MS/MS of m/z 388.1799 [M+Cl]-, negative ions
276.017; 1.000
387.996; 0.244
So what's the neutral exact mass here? 353.2103. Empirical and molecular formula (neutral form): C21H27N3O2. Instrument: Orbitrap ID-X. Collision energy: stepped or merged NCE 15/20/60.
